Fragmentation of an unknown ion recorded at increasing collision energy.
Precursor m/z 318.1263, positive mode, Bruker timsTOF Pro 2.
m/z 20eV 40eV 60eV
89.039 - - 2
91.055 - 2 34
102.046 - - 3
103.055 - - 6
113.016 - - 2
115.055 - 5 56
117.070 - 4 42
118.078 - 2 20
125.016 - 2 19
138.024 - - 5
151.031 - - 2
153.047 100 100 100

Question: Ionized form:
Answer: [M+H]+
Question: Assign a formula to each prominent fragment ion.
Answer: 153.047 C9H10Cl+; 125.016 C7H6Cl+; 118.078 C9H10+; 117.070 C9H9+; 115.055 C9H7+; 91.055 C7H7+
Question: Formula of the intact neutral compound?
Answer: C18H20ClNO2
Question: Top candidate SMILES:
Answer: Cc1cc(Cl)cc(C)c1CNC(Cc1ccccc1)C(=O)O
